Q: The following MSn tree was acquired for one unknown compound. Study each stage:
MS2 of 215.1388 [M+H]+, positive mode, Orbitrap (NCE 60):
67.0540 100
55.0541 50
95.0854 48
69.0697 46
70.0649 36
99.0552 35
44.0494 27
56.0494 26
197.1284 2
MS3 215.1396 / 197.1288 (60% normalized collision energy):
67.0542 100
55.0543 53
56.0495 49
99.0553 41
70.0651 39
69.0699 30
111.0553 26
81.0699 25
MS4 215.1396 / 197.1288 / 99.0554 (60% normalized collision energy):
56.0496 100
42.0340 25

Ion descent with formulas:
C10H19N2O3+, minus H2O gives C10H17N2O2+, minus C6H10O gives C4H7N2O+
Formula: C10H18N2O3
Np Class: Alkaloids / Histidine alkaloids
Smiles: CC1NC(=O)NC1CCCCCC(=O)O
Name: d-Desthiobiotin
Reported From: Escherichia coli
